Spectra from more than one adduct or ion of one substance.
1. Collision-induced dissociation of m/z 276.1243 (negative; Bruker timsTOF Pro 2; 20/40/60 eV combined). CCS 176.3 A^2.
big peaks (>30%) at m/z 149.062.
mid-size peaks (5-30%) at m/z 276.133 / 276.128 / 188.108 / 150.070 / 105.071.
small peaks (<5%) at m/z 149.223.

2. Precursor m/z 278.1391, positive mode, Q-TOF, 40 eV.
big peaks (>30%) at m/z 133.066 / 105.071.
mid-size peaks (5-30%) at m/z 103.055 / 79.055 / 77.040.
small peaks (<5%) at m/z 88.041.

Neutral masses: 277.1316 from 276.1243 as [M-H]-, 277.1318 from 278.1391 as [M+H]+.
1. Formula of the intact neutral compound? C15H19NO4
2. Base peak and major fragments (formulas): from the [M+H]+ precursor, 133.066 C9H9O+, 105.071 C8H9+, 103.055 C8H7+, 79.055 C6H7+, 77.040 C6H5+
3. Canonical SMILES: Cc1ccc(C)c(C(=O)N2CCOC(CC(=O)O)C2)c1
